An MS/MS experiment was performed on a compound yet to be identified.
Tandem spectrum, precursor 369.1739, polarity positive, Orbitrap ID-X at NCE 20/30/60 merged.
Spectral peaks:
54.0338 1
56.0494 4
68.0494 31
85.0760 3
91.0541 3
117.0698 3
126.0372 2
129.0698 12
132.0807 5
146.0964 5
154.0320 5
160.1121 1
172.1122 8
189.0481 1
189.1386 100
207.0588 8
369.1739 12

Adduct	[M+H]+
Formula	C20H24N4OS
Smiles	Cc1sc2nc(C(C)N3CC(N)C(c4ccccc4)C3)[nH]c(=O)c2c1C
